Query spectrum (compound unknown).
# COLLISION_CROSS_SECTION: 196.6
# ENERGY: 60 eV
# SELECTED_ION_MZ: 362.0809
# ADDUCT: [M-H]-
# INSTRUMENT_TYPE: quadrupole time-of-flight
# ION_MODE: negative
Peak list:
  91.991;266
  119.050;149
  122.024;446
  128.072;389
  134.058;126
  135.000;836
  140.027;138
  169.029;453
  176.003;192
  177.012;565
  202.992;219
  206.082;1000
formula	C18H18ClNO5
rdbe	10
name	2-{1-[5-(2-chlorophenyl)furan-2-yl]-N-(oxan-4-yl)formamido}acetic acid
smiles	O=C(O)CN(C(=O)c1ccc(-c2ccccc2Cl)o1)C1CCOCC1
